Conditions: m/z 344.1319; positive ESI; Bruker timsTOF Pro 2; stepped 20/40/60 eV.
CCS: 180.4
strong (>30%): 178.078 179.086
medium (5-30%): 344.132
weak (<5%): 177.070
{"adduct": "[M+H]+", "candidate_formulas": "C19H21NO3S (+1.2 ppm), C14H22ClN5OS (+3.7 ppm), C15H21NO8 (-6.1 ppm), C11H18ClN9O2 (-7.5 ppm), C13H21ClF3N3O2 (-8.2 ppm); 64 CHNOPSFCl formulas within 10 ppm", "formula": "C19H21NO3S", "smiles": "CCCS(=O)(=O)CC(=O)N1Cc2ccccc2-c2ccccc2C1"}
